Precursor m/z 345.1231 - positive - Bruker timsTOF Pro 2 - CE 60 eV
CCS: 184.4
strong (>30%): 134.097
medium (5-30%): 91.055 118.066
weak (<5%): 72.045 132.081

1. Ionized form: [M+H]+
2. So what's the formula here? C16H17ClN6O
3. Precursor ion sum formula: C16H18ClN6O+
4. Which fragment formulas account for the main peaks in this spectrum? 134.097 C9H12N+, 118.066 C8H8N+, 91.055 C7H7+
5. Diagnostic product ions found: 91.055 = benzyl/tropylium
6. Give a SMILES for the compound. O=C(C(c1ccccc1)n1cc(Cn2cc(Cl)cn2)nn1)N(C)C
7. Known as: 2-{4-[(4-chloro-1H-pyrazol-1-yl)methyl]-1H-1,2,3-triazol-1-yl}-N,N-dimethyl-2-phenylacetamide
